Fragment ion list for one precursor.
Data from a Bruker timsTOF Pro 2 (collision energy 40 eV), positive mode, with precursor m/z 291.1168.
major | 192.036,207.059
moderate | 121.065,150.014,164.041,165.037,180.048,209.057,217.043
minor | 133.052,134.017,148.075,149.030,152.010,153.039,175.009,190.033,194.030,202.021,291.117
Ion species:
[M+H]+
Formula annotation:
C15H18N2O2S
What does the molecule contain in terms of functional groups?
amide, methoxy, benzene ring, thiazole
Write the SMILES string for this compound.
COc1ccc(-c2csc(NC(=O)C(C)(C)C)n2)cc1
